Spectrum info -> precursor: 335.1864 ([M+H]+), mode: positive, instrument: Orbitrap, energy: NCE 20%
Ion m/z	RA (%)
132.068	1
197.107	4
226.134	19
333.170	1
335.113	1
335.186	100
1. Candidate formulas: C20H30S2 (+0.7 ppm), C20H22N4O (-0.7 ppm), C19H26O5 (+3.3 ppm), C9H24F2N6O5 (+4.5 ppm); 17 CHNOPSFCl formulas within 5 ppm
2. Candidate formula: C20H22N4O
3. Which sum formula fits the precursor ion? C20H23N4O+
4. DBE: 12
5. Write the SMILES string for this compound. Cn1ccc(CN2CCC(c3ccc4cccnc4n3)CC2)cc1=O
